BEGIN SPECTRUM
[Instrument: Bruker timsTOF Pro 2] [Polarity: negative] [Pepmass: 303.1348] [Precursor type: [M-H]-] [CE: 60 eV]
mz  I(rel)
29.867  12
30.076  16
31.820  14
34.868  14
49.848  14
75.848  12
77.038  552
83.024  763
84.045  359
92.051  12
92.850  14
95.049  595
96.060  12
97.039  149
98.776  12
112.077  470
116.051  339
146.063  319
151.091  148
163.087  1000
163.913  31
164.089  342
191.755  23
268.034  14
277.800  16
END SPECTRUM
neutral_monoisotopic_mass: 304.1423
MS2 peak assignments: 163.087 C9H11N2O-, 112.077 C6H10NO-, 83.024 C3H3N2O-
Write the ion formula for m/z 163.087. C9H11N2O-
What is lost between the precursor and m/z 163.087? C7H8O3
What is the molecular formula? C16H20N2O4
From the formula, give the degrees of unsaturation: 8
2D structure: O=C(CN1CCCCCC1=O)NCc1cccc(C(=O)O)c1
